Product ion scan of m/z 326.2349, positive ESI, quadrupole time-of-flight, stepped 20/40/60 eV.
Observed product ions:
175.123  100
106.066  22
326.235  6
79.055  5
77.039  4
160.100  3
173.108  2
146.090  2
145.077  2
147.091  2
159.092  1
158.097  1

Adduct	[M+H]+
Formula	C19H27N5
Smiles	Cc1ccc(CNc2ccnc(C(C)(C)C)n2)c(N2CCCC2)n1
Name	2-tert-butyl-N-{[6-methyl-2-(pyrrolidin-1-yl)pyridin-3-yl]methyl}pyrimidin-4-amine
